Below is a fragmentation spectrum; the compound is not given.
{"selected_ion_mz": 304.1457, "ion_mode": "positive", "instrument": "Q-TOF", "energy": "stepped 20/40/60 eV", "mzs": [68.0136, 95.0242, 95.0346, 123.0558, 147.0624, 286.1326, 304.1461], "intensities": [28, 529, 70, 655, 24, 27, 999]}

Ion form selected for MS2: [M+H]+
Empirical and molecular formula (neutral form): C16H18FN3O2
Connectivity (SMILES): CCn1cc(C(=O)N2CC(O)CC2c2cccc(F)c2)cn1
